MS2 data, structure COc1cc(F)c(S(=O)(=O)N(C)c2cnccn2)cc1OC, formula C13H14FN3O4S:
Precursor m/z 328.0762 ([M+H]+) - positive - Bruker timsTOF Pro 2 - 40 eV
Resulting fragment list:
156.059 100
141.035 95
155.052 44
171.045 36
113.040 26
143.051 20
81.045 17
112.033 15
CCS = 168.2
